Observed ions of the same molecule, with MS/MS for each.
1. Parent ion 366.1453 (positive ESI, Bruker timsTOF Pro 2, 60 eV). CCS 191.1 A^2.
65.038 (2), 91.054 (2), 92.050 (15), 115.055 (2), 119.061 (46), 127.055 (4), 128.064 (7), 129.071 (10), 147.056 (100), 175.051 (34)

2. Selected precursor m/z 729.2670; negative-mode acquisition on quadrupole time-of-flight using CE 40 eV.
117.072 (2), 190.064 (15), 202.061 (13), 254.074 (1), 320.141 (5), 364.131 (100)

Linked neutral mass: 365.1380 from 366.1453 as [M+H]+; 365.1371 from 729.2670 as [2M-H]-
formula: C20H19N3O4
fragments: from the [2M-H]- precursor, 364.131 C20H18N3O4-; 320.141 C19H18N3O2-; 202.061 C10H8N3O2-; 190.064 C9H8N3O2-
smiles: Cn1c(=O)[nH]c2ccc(C(=O)N3CC(C(=O)O)C(c4ccccc4)C3)cc21
